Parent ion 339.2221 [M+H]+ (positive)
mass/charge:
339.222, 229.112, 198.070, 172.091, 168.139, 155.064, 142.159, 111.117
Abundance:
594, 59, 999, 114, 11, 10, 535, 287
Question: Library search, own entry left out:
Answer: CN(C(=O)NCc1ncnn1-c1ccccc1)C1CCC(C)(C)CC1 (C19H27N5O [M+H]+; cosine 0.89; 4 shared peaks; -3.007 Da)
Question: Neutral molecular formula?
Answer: C17H30N4OS
Question: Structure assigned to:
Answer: 3-[(5-tert-butyl-1,3,4-thiadiazol-2-yl)methyl]-1-(1-cyclohexylethyl)-1-methylurea
Question: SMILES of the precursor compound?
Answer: CC(C1CCCCC1)N(C)C(=O)NCc1nnc(C(C)(C)C)s1
Question: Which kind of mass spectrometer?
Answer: Bruker timsTOF Pro 2
Question: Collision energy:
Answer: 20 eV
Question: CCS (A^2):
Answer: 191.0
